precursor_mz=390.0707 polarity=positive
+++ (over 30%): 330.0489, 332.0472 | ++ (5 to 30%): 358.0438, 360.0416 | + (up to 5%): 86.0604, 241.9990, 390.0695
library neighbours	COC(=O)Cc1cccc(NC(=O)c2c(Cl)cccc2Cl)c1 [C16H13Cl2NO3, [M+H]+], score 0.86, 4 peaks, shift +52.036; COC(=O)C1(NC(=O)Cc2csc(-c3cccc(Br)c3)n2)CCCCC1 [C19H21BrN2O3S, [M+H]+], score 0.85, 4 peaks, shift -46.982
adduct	[M+H]+
formula	C19H20BrNO3
precursor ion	C19H21BrNO3+
rdbe	10
smiles	COC(C(=O)N1CCOC(c2ccc(Br)cc2)C1)c1ccccc1
name	1-[2-(4-bromophenyl)morpholin-4-yl]-2-methoxy-2-phenylethan-1-one
instrument	Bruker timsTOF Pro 2
collision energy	20 eV
ccs	180.7
